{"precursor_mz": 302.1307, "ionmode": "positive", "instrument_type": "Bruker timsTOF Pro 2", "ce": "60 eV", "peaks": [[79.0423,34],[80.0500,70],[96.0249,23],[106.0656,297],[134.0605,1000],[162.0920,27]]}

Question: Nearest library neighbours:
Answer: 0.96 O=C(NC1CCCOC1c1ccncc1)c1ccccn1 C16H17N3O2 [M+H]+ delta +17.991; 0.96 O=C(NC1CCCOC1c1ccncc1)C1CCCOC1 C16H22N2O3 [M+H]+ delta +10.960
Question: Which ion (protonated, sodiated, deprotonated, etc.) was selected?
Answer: [M+H]+
Question: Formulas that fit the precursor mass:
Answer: C9H16FN9S (+0.3 ppm), C16H16FN3O2 (+2.6 ppm), C8H21ClFN7S (-5.8 ppm), C11H22F2NO4P (-6.7 ppm), C11H16F5N3O (+6.9 ppm); 32 CHNOPSFCl formulas within 10 ppm
Question: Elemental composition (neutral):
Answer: C16H16FN3O2
Question: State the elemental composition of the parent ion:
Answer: C16H17FN3O2+
Question: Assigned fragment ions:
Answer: 134.0605 C8H8NO+; 106.0656 C7H8N+; 80.0500 C5H6N+
Question: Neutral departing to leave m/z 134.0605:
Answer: C8H9FN2O
Question: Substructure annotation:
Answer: amide; pyridine; aryl fluoride
Question: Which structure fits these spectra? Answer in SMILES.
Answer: O=C(NC1CCCOC1c1ccncc1)c1ccncc1F
